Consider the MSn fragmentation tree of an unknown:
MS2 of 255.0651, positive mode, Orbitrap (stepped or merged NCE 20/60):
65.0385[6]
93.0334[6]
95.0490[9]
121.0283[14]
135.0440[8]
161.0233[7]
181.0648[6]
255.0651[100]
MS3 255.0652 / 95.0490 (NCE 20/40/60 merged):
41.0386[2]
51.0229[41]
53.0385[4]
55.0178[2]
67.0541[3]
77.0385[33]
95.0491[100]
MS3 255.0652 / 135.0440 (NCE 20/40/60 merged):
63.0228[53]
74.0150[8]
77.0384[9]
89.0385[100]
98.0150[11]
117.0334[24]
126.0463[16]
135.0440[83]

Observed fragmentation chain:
C15H11O4+, minus C9H4O3 gives C6H7O+
Question: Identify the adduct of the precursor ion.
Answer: [M+H]+
Question: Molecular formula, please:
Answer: C15H10O4
Question: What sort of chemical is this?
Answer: Phenylpropanoids and polyketides > Flavonoids
Question: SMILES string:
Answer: O=c1cc(-c2ccc(O)c(O)c2)oc2ccccc12
Question: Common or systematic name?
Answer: 3',4'-Dihydroxyflavone
